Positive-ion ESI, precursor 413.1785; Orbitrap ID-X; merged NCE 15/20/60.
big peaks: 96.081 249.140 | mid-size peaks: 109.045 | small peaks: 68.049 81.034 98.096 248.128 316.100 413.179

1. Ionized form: [M+H]+
2. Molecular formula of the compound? C22H22F2N4O2
3. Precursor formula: C22H23F2N4O2+
4. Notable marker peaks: 109.045 = fluorobenzyl
5. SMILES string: O=C(CN1CCCCC1c1nc(-c2ccc(F)cc2)no1)NCc1ccc(F)cc1
6. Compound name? 2-{2-[3-(4-FLUOROPHENYL)-1,2,4-OXADIAZOL-5-YL]PIPERIDIN-1-YL}-N-[(4-FLUOROPHENYL)METHYL]ACETAMIDE
